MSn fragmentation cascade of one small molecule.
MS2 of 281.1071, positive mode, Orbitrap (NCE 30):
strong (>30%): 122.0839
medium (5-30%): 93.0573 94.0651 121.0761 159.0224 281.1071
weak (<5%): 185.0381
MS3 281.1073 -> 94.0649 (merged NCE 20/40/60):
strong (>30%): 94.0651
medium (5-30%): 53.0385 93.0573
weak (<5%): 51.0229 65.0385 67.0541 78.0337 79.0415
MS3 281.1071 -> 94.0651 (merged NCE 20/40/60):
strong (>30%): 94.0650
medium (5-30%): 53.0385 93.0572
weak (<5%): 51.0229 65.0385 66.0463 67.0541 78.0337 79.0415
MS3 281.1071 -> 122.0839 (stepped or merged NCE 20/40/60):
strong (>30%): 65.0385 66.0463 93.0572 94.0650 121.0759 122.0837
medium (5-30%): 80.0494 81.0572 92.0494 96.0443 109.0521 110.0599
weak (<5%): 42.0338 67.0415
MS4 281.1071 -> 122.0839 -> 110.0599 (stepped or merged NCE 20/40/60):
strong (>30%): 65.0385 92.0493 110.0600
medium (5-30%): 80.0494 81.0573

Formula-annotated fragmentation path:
C12H17N4O2S+ -(C6H9N3O2S)-> C6H8N+
C12H17N4O2S+ -(C6H9N3O2S)-> C6H8N+
C12H17N4O2S+ -(C5H7N2O2S)-> C7H10N2+
What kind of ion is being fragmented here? [M+H]+. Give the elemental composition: C12H16N4O2S. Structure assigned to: 1-ethyl-N-methyl-N-(6-methylpyridin-2-yl)-1H-pyrazole-4-sulfonamide. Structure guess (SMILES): CCn1cc(S(=O)(=O)N(C)c2cccc(C)n2)cn1.
